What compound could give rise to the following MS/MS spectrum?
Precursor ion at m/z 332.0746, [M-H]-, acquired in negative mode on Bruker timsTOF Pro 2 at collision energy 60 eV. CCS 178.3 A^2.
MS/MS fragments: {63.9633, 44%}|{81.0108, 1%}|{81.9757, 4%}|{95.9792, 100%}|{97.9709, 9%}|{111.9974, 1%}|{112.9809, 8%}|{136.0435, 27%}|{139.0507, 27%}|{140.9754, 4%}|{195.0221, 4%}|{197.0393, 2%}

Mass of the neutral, [M-H]- basis: 332.0746 + 1.0073 = 333.0819 Da
With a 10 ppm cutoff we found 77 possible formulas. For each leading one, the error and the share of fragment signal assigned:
C10H13F2N7O2S -0.2 ppm, 100%
C12H19N3O4S2 +0.5 ppm, 100%
C11H17FN5O2PS -1.8 ppm, 100%
C8H18F2N5O3PS -5.2 ppm, 100%
Coverage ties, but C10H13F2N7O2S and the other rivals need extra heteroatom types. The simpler C12H19N3O4S2 is right (+0.5 ppm; RDBE 5).
Product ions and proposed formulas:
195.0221 C8H7N2O2S-, loss of C4H11NO2S
136.0435 C4H10NO2S-, loss of C8H8N2O2S
95.9792 C3N2S-, loss of C9H18NO4S
81.9757 C3NS-, loss of C9H18N2O4S
63.9633 O2S-, loss of C12H18N3O2S
Structural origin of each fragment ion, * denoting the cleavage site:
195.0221 *c1cnc(NC(=O)C2CCCO2)s1
136.0435 *S(=O)(=O)NC(C)(C)C
95.9792 *Nc1ncc(*)s1
81.9757 *c1cnc(*)s1
Compound: CC(C)(C)NS(=O)(=O)c1cnc(NC(=O)C2CCCO2)s1; Formula: C12H19N3O4S2
